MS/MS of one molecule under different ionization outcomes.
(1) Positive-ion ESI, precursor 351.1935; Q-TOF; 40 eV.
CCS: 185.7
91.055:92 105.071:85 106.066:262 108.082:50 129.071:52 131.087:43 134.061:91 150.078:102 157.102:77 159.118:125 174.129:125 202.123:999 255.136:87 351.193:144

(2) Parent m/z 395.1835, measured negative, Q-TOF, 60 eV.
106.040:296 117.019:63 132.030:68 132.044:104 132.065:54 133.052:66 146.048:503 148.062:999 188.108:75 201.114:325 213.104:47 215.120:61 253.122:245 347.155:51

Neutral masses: 350.1862 from 351.1935 as [M+H]+; 350.1853 from 395.1835 as [M+HCOO]-.
What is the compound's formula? C19H22N6O. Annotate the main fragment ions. from the [M+HCOO]- precursor, 253.122 C13H13N6-, 188.108 C12H14NO-, 148.062 C6H6N5-, 146.048 C6H4N5-, 132.044 C8H6NO-. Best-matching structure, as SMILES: c12ncnc(NCc3cccc(NC(=O)C4CCCC4)c3)c1cn(C)n2.
